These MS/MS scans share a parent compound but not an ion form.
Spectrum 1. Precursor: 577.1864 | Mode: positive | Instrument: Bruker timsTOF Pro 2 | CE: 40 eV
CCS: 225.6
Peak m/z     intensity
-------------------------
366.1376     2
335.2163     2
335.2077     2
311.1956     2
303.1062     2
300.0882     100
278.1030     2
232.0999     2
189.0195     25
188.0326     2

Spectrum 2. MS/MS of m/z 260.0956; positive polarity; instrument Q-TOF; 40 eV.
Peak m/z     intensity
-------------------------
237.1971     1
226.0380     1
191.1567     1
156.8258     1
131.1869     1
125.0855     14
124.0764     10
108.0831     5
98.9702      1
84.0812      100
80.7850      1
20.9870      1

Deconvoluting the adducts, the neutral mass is 277.0986 from 577.1864 as [2M+Na]+, 277.0989 from 260.0956 as [M+H-H2O]+.
Question: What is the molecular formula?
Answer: C11H19NO5S
Question: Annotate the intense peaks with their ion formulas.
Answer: from the [2M+Na]+ precursor, 300.0882 C11H19NNaO5S+
Question: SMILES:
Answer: O=C(CS(=O)(=O)C(C)C)NC1(C(=O)O)CCCC1
